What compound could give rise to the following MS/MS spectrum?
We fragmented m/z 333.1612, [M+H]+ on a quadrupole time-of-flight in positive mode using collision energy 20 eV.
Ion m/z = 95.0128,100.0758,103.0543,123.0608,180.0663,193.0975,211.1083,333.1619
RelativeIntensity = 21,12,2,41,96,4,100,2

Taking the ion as [M+H]+, the neutral mass is 333.1612 - 1.0073 = 332.1539 Da.
51 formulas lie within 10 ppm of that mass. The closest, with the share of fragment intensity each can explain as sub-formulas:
C18H21FN2O3 +0.9 ppm, 100%
C15H22F2N2O4 -2.5 ppm, 100%
C11H18F2N8O2 +5.6 ppm, 100%
C13H24N4O4S +6.3 ppm, 100%
Fragment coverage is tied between C18H21FN2O3 and C15H22F2N2O4; the assignment is C18H21FN2O3 (+0.9 ppm, RDBE 9).
Subformula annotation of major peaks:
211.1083 C10H15N2O3+, loss of C8H7F
193.0975 C10H13N2O2+, loss of C8H9FO
180.0663 C9H10NO3+, loss of C9H12FN
123.0608 C8H8F+, loss of C10H14N2O3
100.0758 C5H10NO+, loss of C13H12FNO2
95.0128 C5H3O2+, loss of C13H19FN2O
Rough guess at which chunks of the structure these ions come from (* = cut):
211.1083 *N(C)C(=O)CCCNC(=O)c1ccco1
180.0663 *C(=O)CCCNC(=O)c1ccco1
123.0608 *C(C)c1ccc(F)cc1
95.0128 *C(=O)c1ccco1
Answer: C18H21FN2O3, CC(c1ccc(F)cc1)N(C)C(=O)CCCNC(=O)c1ccco1
